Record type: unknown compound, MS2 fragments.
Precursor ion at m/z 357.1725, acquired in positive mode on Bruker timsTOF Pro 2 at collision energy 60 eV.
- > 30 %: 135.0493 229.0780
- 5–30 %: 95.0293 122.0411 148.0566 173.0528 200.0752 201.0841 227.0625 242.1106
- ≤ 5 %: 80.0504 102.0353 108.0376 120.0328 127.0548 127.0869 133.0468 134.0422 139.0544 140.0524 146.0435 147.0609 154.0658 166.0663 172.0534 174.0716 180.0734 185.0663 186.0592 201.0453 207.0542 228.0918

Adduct [M+H]+ -> M = 357.1725 - 1.0073 = 356.1652 Da
Accurate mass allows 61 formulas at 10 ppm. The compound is C19H21FN4O2 (+1.0 ppm, 11 rings plus double bonds).
Fragment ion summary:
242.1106 C14H13FN3+, loss of C5H9NO2
229.0780 C13H10FN2O+, loss of C6H12N2O
227.0625 C13H8FN2O+, loss of C6H14N2O
201.0841 C12H10FN2+, loss of C7H12N2O2
200.0752 C12H9FN2+, loss of C7H13N2O2
173.0528 C10H6FN2+, loss of C9H16N2O2
95.0293 C6H4F+, loss of C13H18N4O2
Rough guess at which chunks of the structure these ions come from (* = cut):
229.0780 *C(=O)c1nn(-c2ccccc2F)c2c1CCC2
227.0625 *C(=O)c1nn(-c2ccccc2F)c2c1CCC2
201.0841 *c1nn(-c2ccccc2F)c2c1CCC2
200.0752 *c1nn(-c2ccccc2F)c2c1CCC2
Identity: 4-[1-(2-fluorophenyl)-1H,4H,5H,6H-cyclopenta[c]pyrazole-3-carbonyl]-1-methyl-1,4-diazepan-2-one, C19H21FN4O2, structure CN1CCCN(C(=O)c2nn(-c3ccccc3F)c3c2CCC3)CC1=O.
